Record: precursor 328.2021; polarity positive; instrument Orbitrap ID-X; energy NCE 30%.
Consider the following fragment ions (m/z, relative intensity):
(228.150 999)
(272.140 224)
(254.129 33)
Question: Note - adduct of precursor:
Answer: [M+H]+
Question: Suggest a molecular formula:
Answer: C19H25N3O2
Question: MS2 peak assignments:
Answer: 272.140 C15H18N3O2+; 254.129 C15H16N3O+; 228.150 C14H18N3+
Question: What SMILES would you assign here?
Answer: CC(C)(C)OC(=O)N1CCCC(c2ncc(-c3ccccc3)[nH]2)C1
Question: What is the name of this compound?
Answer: tert-Butyl 3-(4-phenyl-1H-imidazol-2-yl)piperidine-1-carboxylate
